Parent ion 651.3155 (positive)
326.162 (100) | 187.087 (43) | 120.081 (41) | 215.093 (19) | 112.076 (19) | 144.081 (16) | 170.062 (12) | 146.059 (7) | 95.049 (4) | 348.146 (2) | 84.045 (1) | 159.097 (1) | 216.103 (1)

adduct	[2M+H]+
formula	C17H19N5O2
fragments	326.162 C17H20N5O2+, 215.093 C11H11N4O+, 144.081 C10H10N+, 120.081 C8H10N+, 112.076 C6H10NO+
groups	amide, benzene ring
smiles	CC(NC(=O)C=C1CCC1)c1ccc(-n2cc(C(N)=O)nn2)cc1
instrument	Bruker timsTOF Pro 2
collision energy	20/40/60 eV combined
ccs	256.6
